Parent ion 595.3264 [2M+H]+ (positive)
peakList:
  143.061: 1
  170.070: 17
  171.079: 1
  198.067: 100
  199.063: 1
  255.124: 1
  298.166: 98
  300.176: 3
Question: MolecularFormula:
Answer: C16H19N5O
Question: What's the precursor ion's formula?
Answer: C32H39N10O2+
Question: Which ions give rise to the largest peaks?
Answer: 298.166 C16H20N5O+, 198.067 C11H8N3O+, 170.070 C10H8N3+
Question: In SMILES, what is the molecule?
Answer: CC1CNCCN1C(=O)c1cccc(Nc2cnccn2)c1
Question: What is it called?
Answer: N-[3-(2-methylpiperazine-1-carbonyl)phenyl]pyrazin-2-amine
Question: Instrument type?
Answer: Bruker timsTOF Pro 2
Question: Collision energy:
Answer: stepped 20/40/60 eV
Question: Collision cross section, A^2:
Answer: 243.5
